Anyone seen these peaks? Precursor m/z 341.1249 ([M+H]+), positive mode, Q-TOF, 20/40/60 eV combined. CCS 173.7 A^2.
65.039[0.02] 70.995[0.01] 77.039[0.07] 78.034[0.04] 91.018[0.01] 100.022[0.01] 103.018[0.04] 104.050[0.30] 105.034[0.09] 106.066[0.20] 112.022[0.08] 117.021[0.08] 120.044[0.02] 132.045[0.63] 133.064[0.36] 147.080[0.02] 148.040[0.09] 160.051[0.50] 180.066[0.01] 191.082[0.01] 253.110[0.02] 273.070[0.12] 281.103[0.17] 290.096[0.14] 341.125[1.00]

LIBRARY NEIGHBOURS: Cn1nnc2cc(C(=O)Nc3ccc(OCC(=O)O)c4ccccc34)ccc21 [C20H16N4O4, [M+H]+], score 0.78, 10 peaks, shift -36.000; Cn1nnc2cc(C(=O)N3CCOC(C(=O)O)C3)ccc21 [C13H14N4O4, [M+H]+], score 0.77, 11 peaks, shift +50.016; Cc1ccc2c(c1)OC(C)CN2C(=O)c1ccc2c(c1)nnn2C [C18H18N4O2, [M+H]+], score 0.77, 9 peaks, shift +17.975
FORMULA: C17H16N4O4
PRECURSOR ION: C17H17N4O4+
NAME: methyl 2-[4-(1-methyl-1H-1,2,3-benzotriazole-5-amido)phenoxy]acetate
SMILES: c1cc(C(=O)Nc2ccc(OCC(=O)OC)cc2)cc2nnn(C)c12
